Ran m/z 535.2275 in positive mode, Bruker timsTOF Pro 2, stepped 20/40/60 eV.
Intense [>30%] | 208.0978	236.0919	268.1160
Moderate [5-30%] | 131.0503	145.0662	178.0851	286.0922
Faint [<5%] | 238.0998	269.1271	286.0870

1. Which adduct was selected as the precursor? [2M+H]+
2. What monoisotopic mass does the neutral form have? 267.1107
3. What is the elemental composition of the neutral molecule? C13H17NO5
4. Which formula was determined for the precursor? C26H35N2O10+
5. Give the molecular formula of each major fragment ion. 268.1160 C13H18NO5+, 236.0919 C12H14NO4+, 208.0978 C11H14NO3+, 178.0851 C10H12NO2+, 131.0503 C9H7O+
6. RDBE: 6
7. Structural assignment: COCc1cc(NC(=O)C(C)OC)cc(C(=O)O)c1
